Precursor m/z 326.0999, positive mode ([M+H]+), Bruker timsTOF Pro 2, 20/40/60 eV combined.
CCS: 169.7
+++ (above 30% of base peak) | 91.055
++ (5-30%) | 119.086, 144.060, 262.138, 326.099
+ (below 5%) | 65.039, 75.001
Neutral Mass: 325.0919
Formula: C14H19N3O2S2
Fragments: 144.060 C5H10N3S+; 119.086 C9H11+; 91.055 C7H7+
Diagnostic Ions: 91.055 = benzyl/tropylium
Rdbe: 7
Smiles: CC(C)c1nnc(NS(=O)(=O)CC(C)c2ccccc2)s1
